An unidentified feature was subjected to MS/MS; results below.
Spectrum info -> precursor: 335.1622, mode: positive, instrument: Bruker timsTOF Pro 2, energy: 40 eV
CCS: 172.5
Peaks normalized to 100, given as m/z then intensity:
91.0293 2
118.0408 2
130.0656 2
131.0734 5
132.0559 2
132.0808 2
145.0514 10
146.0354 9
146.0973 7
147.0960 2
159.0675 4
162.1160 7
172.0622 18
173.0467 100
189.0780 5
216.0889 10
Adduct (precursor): [M+H]+. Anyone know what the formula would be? C18H18N6O. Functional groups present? amide; aniline nitrogen; benzene ring; pyridine. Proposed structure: CN1CCN(C(=O)c2cccnc2-n2cncn2)Cc2ccccc21. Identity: 1-methyl-4-[2-(1H-1,2,4-triazol-1-yl)pyridine-3-carbonyl]-2,3,4,5-tetrahydro-1H-1,4-benzodiazepine.
